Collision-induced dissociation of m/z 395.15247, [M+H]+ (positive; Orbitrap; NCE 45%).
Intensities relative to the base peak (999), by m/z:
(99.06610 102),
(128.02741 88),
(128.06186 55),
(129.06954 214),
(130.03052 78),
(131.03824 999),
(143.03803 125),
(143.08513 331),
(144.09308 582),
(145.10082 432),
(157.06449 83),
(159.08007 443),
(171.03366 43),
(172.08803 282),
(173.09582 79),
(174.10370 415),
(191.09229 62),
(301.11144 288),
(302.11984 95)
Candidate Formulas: C21H22N4O2S (-2.9 ppm), C14H29Cl2FN2O5 (+3.6 ppm), C10H27FN6O5S2 (-4.2 ppm), C15H27ClF4N2OS (-4.3 ppm), C9H19F5N10S (+4.3 ppm); 74 CHNOPSFCl formulas within 5 ppm
Formula: C21H22N4O2S
Fragments: 301.11144 C15H17N4OS+, 159.08007 C11H11O+, 145.10082 C11H13+, 144.09308 C11H12+, 143.08513 C11H11+, 143.03803 C4H7N4S+, 131.03824 C3H7N4S+, 129.06954 C10H9+
Rdbe: 13
Smiles: Nn1c(COc2ccccc2)nnc1SCC(=O)c1ccc2c(c1)CCCC2
